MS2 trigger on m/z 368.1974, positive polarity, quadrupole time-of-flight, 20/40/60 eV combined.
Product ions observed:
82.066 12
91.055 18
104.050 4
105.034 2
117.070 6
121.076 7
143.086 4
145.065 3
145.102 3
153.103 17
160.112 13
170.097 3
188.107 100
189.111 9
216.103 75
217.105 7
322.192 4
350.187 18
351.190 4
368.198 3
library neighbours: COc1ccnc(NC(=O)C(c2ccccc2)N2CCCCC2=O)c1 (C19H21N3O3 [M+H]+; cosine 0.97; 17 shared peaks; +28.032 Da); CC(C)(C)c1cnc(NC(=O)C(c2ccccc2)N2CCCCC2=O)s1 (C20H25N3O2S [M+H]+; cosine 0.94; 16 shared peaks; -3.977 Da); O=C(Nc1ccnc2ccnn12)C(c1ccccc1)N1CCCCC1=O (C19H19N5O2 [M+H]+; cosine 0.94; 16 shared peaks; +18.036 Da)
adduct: [M+H]+
formula: C21H25N3O3
neutral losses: H2O (water) to 350.187
diagnostic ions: 91.055 = benzyl/tropylium
rdbe: 11
smiles: COCCc1ccnc(NC(=O)C(c2ccccc2)N2CCCCC2=O)c1
